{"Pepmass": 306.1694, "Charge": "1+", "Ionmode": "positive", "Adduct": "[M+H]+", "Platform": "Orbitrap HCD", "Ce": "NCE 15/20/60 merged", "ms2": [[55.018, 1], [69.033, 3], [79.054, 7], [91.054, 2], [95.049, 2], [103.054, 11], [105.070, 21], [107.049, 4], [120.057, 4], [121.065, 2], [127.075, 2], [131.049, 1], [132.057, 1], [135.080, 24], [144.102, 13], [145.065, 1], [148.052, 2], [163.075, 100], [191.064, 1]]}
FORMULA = C17H23NO4
SMILES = CCC1OCCC1C(=O)NC1CCOc2ccc(OC)cc21
